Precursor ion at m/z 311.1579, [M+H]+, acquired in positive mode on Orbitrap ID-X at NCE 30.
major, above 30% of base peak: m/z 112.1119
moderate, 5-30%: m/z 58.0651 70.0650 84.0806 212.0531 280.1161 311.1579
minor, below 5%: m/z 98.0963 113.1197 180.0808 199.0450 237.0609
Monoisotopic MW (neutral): 310.1504
What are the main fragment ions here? 280.1161 C18H18NS+; 212.0531 C13H10NS+; 112.1119 C7H14N+; 70.0650 C4H8N+; 58.0651 C3H8N+
Which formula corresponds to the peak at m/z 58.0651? C3H8N+
So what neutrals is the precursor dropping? CH5N (methylamine) to 280.1161
Telltale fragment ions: 84.0806 = tetrahydropyridinium (piperidine type)
Give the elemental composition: C19H22N2S
What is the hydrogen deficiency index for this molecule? 10
Inferred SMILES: CN1CCCC(CN2c3ccccc3Sc3ccccc32)C1
Q: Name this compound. Pecazine
